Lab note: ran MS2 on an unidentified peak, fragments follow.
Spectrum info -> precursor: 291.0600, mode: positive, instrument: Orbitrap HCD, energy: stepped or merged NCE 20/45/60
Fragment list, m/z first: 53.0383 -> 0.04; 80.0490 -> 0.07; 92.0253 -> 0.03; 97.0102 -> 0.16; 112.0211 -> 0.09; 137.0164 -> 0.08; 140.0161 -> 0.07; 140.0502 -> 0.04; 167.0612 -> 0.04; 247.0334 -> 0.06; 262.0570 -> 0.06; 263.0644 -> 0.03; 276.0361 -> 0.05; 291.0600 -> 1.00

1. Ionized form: [M+H]+
2. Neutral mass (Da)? 290.0525
3. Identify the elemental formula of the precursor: C14H12FN2O2S+
4. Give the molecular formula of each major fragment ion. 276.0361 C13H9FN2O2S+; 262.0570 C13H11FN2OS+; 247.0334 C12H8FN2OS+; 140.0502 C7H7FNO+; 137.0164 C6H5N2S+
5. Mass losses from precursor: CH3 (a methyl radical) to 276.0361
6. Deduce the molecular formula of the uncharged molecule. C14H11FN2O2S
7. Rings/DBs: 10
8. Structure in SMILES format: COc1ccc(Nc2nc(-c3ccoc3)cs2)cc1F
